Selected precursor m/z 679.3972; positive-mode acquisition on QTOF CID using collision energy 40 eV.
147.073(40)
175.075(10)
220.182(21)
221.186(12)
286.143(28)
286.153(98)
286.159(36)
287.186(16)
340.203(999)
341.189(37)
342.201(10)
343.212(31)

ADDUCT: [2M+H]+
NEUTRAL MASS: 339.1947
FORMULA: C20H25N3O2
PRECURSOR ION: C40H51N6O4+
FRAGMENTS: 340.203 C20H26N3O2+; 286.153 C16H20N3O2+
SMILES: C1CC(Oc2ccccc2C(=O)N2CCCC(c3cc(C)[nH]n3)C2)C1
